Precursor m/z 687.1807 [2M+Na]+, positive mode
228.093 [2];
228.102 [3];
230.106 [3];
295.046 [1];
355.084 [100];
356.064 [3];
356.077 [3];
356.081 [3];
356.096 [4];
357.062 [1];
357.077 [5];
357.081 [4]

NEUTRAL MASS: 332.0943
FORMULA: C15H16N4O3S
SMILES: c1(C2CCCN2C(=O)Nc2nncs2)ccc2c(c1)OCCO2
INSTRUMENT: Bruker timsTOF Pro 2
COLLISION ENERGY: 20/40/60 eV combined
CCS: 265.9
